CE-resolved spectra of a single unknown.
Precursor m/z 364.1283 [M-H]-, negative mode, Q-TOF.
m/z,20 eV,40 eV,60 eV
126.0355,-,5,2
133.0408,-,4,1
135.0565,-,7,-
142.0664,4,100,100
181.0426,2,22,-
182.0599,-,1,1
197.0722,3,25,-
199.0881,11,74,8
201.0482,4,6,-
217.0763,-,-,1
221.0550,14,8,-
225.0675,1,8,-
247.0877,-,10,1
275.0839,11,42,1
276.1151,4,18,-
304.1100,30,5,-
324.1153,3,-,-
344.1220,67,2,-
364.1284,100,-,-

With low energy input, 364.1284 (C18H17F3N3O2-) is the prominent product ion; with high energy input, 142.0664 (C10H8N-) is.
- Determine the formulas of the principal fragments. 344.1220 C18H16F2N3O2-; 304.1100 C18H14N3O2-; 221.0550 C8H8F3N2O2-; 199.0881 C12H11N2O-; 197.0722 C12H9N2O-; 181.0426 C8H6FN2O2-; 142.0664 C10H8N-
- Composition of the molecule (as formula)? C18H18F3N3O2
- Candidate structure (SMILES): O=C(CNC(=O)C1CNCC1C(F)(F)F)Nc1cccc2ccccc12
